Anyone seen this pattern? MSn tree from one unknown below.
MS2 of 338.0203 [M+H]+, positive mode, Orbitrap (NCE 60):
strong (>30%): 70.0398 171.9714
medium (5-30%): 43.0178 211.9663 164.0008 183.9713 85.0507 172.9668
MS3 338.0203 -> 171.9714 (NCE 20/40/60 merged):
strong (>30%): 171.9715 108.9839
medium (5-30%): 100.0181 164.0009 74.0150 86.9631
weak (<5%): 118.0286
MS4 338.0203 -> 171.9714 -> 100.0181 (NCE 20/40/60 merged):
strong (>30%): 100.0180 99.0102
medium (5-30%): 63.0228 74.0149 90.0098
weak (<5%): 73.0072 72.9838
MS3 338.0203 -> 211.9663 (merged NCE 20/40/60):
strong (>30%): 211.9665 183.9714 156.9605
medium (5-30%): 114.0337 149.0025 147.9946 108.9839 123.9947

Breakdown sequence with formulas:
C13H10Cl2N5O2+ -(C4H6N4O)-> C9H4Cl2NO+
formula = C13H9Cl2N5O2
smiles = Cc1onc(-c2c(Cl)cccc2Cl)c1C(=O)Nn1cnnc1
